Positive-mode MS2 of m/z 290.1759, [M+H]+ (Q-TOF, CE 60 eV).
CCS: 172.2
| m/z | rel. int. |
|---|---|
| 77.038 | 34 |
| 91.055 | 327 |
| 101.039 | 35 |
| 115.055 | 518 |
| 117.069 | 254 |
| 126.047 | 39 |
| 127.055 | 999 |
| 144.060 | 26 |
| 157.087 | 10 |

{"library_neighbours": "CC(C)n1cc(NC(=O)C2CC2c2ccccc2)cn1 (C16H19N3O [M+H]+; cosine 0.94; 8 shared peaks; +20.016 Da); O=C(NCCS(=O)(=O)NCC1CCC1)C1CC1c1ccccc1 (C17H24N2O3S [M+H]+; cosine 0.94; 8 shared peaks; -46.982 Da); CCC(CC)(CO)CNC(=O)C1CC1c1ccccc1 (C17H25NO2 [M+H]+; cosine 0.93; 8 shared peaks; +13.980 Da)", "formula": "C17H23NO3", "fragments": "127.055 C10H7+, 115.055 C9H7+, 91.055 C7H7+", "diagnostic_ions": "91.055 = benzyl/tropylium; 77.038 = phenyl", "smiles": "O=C(NCC(O)COCC1CC1)C1CC1c1ccccc1"}
